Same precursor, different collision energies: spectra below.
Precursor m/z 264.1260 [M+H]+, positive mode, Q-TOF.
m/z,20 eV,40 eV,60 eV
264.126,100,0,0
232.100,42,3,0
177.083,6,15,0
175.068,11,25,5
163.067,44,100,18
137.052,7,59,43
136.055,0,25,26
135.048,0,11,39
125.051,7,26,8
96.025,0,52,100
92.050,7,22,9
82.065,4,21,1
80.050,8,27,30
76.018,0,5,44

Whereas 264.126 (C12H15FN5O+) is the most intense fragment under gentle conditions, 96.025 (C5H3FN+) prevails under harsh ones.
What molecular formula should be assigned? C12H14FN5O
Enter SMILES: COC1CN(c2ncccc2F)CC1c1c[nH]nn1
Compound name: 3-fluoro-2-[(3S,4S)-3-methoxy-4-(1H-1,2,3-triazol-4-yl)pyrrolidin-1-yl]pyridine
